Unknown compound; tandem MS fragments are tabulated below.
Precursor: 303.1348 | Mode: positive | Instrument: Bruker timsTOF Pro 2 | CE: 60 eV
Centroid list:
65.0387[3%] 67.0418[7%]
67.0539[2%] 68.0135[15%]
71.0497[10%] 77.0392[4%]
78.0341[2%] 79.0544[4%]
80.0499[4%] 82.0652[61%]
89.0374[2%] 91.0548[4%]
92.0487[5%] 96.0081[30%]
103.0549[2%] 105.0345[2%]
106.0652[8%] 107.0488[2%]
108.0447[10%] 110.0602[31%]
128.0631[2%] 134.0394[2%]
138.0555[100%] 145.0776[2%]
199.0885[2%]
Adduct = [M+H]+
Formula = C16H18N2O4
Smiles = COC(=O)c1cc(NC(=O)c2ncoc2C(C)C)ccc1C
Name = methyl 2-methyl-5-[5-(propan-2-yl)-1,3-oxazole-4-amido]benzoate
